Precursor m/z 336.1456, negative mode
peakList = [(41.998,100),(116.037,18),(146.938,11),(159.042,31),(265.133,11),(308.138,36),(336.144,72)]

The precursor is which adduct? [M-H]-
Possible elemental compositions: C18H19N5O2 (-3.0 ppm), C9H21FN9O2P (-3.3 ppm), C12H24ClF4N3O (-4.5 ppm), C15H28FNO2S2 (-5.0 ppm); 20 CHNOPSFCl formulas within 5 ppm
Deduce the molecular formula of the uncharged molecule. C18H19N5O2
What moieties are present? amide; benzene ring
Translate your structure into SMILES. CC(C)(C)c1ccc(Oc2nnnn2-c2ccc(C(N)=O)cc2)cc1
MS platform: Orbitrap ID-X
CE: NCE 20
